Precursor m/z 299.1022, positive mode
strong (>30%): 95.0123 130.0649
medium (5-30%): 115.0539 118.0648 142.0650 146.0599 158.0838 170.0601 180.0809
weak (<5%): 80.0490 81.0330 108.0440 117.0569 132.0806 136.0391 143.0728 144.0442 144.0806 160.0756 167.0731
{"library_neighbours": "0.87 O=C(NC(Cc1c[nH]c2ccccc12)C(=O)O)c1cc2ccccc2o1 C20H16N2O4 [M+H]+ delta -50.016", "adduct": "[M+H]+", "candidate_formulas": "C12H18F3O3P (+1.2 ppm), C11H15ClN6O2 (+1.4 ppm), C16H14N2O4 (-1.5 ppm), C11H23ClN2OS2 (+3.0 ppm), C16H17ClF2O (+4.4 ppm); 22 CHNOPSFCl formulas within 5 ppm", "formula": "C16H14N2O4", "precursor_ion": "C16H15N2O4+", "fragments": "170.0601 C11H8NO+; 142.0650 C10H8N+; 130.0649 C9H8N+; 118.0648 C8H8N+; 95.0123 C5H3O2+", "class": "Amino acids, peptides, and analogues", "smiles": "O=C(NC(Cc1c[nH]c2ccccc12)C(=O)O)c1ccco1", "instrument": "Orbitrap ID-X", "collision_energy": "60% (normalized)"}
